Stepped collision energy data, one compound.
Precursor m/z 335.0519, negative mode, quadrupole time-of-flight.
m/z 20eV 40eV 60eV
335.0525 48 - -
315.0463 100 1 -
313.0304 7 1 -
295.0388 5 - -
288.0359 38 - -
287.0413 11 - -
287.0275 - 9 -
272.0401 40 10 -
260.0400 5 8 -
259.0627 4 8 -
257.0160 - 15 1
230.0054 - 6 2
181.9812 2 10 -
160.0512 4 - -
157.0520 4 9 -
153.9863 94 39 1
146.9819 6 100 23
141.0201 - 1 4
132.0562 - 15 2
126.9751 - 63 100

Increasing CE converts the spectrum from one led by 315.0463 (C15H9ClFN4O-) to one led by 126.9751 (C6HClF-).
- Identify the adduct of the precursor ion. [M-H]-
- Neutral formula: C15H11ClF2N4O
- Which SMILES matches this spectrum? Cn1ncc2cc(C(=O)NCc3cc(F)c(Cl)cc3F)cnc21
